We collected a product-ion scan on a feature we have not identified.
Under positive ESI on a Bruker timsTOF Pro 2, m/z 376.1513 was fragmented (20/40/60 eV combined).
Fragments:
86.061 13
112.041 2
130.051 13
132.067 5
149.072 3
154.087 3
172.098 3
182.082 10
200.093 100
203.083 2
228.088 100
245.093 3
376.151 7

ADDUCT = [M+H]+
FORMULA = C18H21N3O6
GROUPS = carboxylic acid; amide; methoxy; benzene ring; morpholine
SMILES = COc1ccc(-c2noc(CCCC(=O)N3CCOC(C(=O)O)C3)n2)cc1
